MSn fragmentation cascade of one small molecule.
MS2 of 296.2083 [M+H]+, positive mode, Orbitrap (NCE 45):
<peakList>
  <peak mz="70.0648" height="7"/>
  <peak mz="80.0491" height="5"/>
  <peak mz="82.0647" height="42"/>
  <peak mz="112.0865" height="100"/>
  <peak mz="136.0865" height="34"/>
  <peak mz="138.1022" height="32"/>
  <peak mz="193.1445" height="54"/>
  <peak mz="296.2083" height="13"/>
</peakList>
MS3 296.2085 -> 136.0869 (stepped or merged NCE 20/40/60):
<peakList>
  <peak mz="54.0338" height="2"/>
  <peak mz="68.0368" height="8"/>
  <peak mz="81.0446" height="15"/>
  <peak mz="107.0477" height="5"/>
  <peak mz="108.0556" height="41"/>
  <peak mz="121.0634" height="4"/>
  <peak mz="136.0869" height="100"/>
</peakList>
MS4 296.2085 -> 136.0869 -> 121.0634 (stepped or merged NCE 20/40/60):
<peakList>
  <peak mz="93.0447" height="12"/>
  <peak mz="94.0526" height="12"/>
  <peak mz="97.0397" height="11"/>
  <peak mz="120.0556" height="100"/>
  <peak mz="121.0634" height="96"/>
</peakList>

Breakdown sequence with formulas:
C14H26N5O2+ -(C7H16N2O2)-> C7H10N3+ -(CH3)-> C6H7N3+
{"formula": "C14H25N5O2", "smiles": "C1CN(CC(=O)NCCOC)CCN1c1nccn1CC"}
